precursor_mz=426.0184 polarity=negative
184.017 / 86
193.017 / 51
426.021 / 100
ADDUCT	[M+Cl]-
NEUTRAL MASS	391.0490
CANDIDATE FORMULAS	C18H15Cl2N3O3 (-0.1 ppm), C17H15ClN3O4P (+0.3 ppm), C17H14F5NS2 (+0.6 ppm), C12H12F3N7OS2 (-1.8 ppm), C13H17N3O7S2 (-4.6 ppm); 89 CHNOPSFCl formulas within 5 ppm
FORMULA	C18H15Cl2N3O3
SMILES	COc1cc(C(=O)NCCc2nc(-c3cccc(Cl)c3)no2)ccc1Cl
INSTRUMENT	Orbitrap ID-X
COLLISION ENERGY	stepped or merged NCE 15/20/60
